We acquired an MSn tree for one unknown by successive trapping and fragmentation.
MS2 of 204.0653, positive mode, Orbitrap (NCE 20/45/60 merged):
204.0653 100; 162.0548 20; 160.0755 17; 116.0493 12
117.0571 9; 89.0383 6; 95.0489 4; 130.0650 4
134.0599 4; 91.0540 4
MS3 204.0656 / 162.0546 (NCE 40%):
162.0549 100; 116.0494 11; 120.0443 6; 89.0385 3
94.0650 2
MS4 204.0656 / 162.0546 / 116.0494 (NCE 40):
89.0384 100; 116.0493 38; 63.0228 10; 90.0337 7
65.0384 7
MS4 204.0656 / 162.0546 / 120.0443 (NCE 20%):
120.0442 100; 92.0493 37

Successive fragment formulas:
C11H10NO3+, minus C2H2O gives C9H8NO2+, minus CH2O2 gives C8H6N+
C11H10NO3+, minus C2H2O gives C9H8NO2+, minus C2H2O gives C7H6NO+
ADDUCT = [M+H]+
FORMULA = C11H9NO3
SMILES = Cn1c(C(=O)O)cc(=O)c2ccccc21
